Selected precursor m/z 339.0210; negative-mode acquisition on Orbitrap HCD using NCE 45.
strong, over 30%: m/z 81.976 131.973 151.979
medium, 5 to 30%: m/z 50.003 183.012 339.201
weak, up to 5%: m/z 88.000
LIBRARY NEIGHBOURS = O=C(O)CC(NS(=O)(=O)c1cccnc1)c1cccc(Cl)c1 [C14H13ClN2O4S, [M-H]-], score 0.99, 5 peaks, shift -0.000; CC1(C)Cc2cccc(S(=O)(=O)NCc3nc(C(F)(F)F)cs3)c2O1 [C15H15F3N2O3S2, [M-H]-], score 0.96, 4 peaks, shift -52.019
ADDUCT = [M-H]-
CANDIDATE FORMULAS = C12H9FN4O5S (+1.5 ppm), C16H9F4O2P (+1.9 ppm), C10H11F3N4O2S2 (+2.1 ppm), C10H11F2N2O7P (+3.2 ppm), C9H8ClF3N6O3 (-4.6 ppm); 69 CHNOPSFCl formulas within 5 ppm
FORMULA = C10H11F3N4O2S2
SMILES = Cc1cnn(C)c1S(=O)(=O)NCc1nc(C(F)(F)F)cs1
